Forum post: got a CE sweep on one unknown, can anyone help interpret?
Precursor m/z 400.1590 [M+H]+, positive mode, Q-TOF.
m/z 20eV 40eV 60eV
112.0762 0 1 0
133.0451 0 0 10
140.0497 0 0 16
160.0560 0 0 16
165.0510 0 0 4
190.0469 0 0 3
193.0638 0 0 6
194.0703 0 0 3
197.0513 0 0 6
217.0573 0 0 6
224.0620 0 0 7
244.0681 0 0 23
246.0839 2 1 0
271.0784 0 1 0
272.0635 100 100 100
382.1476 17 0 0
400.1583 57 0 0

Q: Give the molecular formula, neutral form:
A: C20H19F2N5O2
Q: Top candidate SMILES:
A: O=C1CC(CNC(=O)c2cnn3c(C(F)F)cc(-c4ccccc4)nc23)CCN1
Q: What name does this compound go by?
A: 7-(difluoromethyl)-N-[(2-oxopiperidin-4-yl)methyl]-5-phenylpyrazolo[1,5-a]pyrimidine-3-carboxamide
